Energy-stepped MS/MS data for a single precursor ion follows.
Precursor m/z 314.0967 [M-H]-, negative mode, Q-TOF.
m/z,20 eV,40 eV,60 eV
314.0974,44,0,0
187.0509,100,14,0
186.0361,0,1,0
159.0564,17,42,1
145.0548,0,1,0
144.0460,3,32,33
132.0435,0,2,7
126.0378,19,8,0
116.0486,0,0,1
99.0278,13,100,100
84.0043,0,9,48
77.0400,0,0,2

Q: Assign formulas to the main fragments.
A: 187.0509 C10H7N2O2-, 159.0564 C9H7N2O-, 144.0460 C9H6NO-, 126.0378 C6H8NS-
Q: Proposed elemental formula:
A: C16H17N3O2S
Q: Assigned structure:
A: CC(C)c1ncsc1C(=O)NC1Cc2ccccc2NC1=O
